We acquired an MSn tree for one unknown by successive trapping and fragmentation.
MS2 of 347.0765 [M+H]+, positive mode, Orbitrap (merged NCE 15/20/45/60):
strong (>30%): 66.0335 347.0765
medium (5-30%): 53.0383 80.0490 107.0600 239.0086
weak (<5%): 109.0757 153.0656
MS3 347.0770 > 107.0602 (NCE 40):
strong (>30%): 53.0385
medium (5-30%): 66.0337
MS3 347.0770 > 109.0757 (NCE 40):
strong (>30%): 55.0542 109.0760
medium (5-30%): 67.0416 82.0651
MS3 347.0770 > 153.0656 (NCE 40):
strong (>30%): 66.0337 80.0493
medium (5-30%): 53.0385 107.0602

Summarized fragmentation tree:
C16H13F2N4OS+ -(C10H6F2N2OS)-> C6H7N2+
C16H13F2N4OS+ -(C10H4F2N2OS)-> C6H9N2+
Question: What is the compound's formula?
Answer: C16H12F2N4OS
Question: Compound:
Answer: N-[4-(2,4-Difluorophenyl)-1,3-thiazol-2-yl]-5,6-dimethylpyrimidine-4-carboxamide
Question: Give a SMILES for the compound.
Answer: N(C(=O)c1ncnc(C)c1C)c1nc(-c2ccc(F)cc2F)cs1
